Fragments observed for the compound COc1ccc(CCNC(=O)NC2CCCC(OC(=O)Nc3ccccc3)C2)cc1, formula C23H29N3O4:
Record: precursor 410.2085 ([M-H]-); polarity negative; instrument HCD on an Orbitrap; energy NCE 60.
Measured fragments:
41.9980:999 114.0917:543 112.0761:99 157.0974:85 57.0339:54 106.0415:40
